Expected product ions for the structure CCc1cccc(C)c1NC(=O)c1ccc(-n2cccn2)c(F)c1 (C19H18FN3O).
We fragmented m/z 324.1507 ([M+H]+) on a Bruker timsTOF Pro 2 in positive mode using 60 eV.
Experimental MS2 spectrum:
91.0550 (32), 107.0296 (235, C7H4F+), 108.0256 (163, C6H3FN+), 114.0343 (138, C8H4N+), 120.0246 (27, C7H3FN+), 133.0452 (186), 134.0403 (999), 141.0450 (244, C9H5N2+), 160.0437 (96, C9H5FN2+), 161.0510 (584, C9H6FN2+), 189.0462 (257, C10H6FN2O+)
